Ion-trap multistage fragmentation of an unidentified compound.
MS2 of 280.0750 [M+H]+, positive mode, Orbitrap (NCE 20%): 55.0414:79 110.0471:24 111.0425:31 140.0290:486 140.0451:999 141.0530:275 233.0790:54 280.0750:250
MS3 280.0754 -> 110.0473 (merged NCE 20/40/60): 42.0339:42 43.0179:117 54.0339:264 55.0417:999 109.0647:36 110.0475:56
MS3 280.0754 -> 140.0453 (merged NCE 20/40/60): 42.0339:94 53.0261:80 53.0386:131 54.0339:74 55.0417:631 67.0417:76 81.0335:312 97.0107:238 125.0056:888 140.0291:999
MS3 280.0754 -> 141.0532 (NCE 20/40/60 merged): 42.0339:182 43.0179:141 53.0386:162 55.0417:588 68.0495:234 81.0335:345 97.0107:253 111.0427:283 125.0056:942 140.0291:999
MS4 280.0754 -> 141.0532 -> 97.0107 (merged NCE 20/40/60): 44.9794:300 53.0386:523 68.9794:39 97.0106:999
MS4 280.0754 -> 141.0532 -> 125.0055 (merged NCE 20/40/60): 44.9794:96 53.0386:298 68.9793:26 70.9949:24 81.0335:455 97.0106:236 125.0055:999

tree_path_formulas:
C12H14N3O3S+ -(C7H8NO2S)-> C5H6N2O+
C12H14N3O3S+ -(C7H8OS)-> C5H6N3O2+
C12H14N3O3S+ -(C7H7OS)-> C5H7N3O2+
Q: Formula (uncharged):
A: C12H13N3O3S
Q: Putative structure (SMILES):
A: CSc1ccc(OCc2ncc([N+](=O)[O-])n2C)cc1
Q: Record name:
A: Fexinidazole
